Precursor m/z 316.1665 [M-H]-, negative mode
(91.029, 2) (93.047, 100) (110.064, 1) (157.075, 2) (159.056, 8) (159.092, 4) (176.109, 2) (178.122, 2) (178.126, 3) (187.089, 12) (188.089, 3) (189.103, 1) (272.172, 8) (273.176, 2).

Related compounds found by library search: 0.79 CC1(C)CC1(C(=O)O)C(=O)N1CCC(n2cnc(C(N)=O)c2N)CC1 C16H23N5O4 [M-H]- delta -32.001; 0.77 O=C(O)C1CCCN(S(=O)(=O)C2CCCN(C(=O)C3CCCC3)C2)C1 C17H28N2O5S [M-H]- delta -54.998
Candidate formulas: C15H25F2N3S (+0.2 ppm), C17H23N3O3 (-0.5 ppm), C13H27F3NO2P (+2.0 ppm), C10H20FN9O2 (+4.3 ppm); 23 CHNOPSFCl formulas within 10 ppm
What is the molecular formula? C17H23N3O3
Top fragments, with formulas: 187.089 C11H11N2O-; 159.056 C9H7N2O-; 93.047 C5H5N2-
Functional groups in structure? carboxylic acid, amide, pyridine, piperidine
Give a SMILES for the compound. O=C(O)c1cccc(NC2CCC(C(=O)N3CCCCC3)C2)n1
Name: 6-{[(1S,3R)-3-(piperidine-1-carbonyl)cyclopentyl]amino}pyridine-2-carboxylic acid
Which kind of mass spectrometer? Bruker timsTOF Pro 2
Collision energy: 40 eV
Collision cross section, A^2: 179.5
